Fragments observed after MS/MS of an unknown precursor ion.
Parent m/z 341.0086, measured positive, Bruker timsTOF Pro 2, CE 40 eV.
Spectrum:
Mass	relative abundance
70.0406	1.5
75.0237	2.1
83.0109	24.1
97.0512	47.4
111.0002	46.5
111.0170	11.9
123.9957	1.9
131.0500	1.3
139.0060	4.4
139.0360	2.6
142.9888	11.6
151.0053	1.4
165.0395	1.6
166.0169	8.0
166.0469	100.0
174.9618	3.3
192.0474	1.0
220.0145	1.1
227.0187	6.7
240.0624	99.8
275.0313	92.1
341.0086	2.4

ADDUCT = [M+H]+
FORMULA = C10H8ClF3N4O2S
SMILES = O=S(=O)(Nc1ncn(CC(F)(F)F)n1)c1ccc(Cl)cc1
